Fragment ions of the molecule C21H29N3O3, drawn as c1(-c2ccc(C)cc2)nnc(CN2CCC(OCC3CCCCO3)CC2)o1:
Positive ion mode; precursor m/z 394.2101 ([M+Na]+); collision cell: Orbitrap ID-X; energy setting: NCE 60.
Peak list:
<pre>
81.0695 ... 100 C6H9+
98.0961 ... 73 C6H12N+
43.0177 ... 50 C2H3O+
99.0802 ... 48 C6H11O+
161.0598 ... 27
</pre>
